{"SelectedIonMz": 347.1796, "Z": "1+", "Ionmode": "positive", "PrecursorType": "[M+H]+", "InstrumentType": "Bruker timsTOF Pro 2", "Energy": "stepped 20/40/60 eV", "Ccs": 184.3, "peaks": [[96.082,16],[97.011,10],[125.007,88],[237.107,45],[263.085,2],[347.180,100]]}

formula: C19H26N2O2S
smiles: Cc1cc(C(=O)NC2CC3CN(C(=O)CC4CC4(C)C)CC32)cs1
name: N-{3-[2-(2,2-dimethylcyclopropyl)acetyl]-3-azabicyclo[3.2.0]heptan-6-yl}-5-methylthiophene-3-carboxamide
